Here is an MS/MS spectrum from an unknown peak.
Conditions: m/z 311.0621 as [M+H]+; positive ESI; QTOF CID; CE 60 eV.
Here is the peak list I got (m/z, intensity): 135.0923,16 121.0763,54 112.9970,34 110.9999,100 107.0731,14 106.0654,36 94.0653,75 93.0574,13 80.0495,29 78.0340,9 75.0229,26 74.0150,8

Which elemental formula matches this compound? C14H15ClN2O2S
Name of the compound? 2-(4-chlorobenzenesulfonyl)-1-methyl-1H,2H,3H,4H-pyrrolo[1,2-a]pyrazine
Proposed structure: CC1c2cccn2CCN1S(=O)(=O)c1ccc(Cl)cc1
